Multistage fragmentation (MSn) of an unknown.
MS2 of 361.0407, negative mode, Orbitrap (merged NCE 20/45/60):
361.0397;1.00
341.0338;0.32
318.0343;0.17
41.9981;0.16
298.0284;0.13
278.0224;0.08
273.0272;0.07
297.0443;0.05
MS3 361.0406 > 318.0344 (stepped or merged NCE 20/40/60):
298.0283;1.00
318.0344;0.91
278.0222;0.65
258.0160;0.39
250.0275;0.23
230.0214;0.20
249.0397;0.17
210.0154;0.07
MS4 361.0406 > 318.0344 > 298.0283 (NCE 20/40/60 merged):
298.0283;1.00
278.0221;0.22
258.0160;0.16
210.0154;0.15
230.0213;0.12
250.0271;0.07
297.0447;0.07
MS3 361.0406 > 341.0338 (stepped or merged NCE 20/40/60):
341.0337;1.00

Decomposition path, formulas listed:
C15H7F6N2O2- -(CHNO)-> C14H6F6NO- -(FH)-> C14H5F5NO-
C15H7F6N2O2- -(FH)-> C15H6F5N2O2-
Adduct	[M-H]-
Formula	C15H8F6N2O2
Class	Benzimidazoles / Phenylbenzimidazoles
Smiles	O=c1[nH]c2cc(C(F)(F)F)ccc2n1-c1cc(C(F)(F)F)ccc1O
